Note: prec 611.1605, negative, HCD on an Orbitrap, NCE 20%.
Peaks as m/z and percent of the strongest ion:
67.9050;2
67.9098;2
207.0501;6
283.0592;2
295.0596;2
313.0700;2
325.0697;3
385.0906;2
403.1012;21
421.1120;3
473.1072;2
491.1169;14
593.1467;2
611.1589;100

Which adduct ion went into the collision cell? [M-H]-. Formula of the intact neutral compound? C27H32O16.
